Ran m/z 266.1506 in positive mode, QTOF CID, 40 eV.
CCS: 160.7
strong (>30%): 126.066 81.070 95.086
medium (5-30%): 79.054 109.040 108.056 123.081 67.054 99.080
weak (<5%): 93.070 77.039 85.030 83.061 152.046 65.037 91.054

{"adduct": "[M+H]+", "neutral_mass": "265.1426", "precursor_ion": "C13H20N3O3+", "fragments": "126.066 C5H8N3O+; 95.086 C7H11+; 81.070 C6H9+", "formula": "C13H19N3O3", "rdbe": "6", "groups": "amide; pyrimidine", "smiles": "Cc1cc(NC(=O)CCC2CCC(C)O2)nc(=O)[nH]1"}
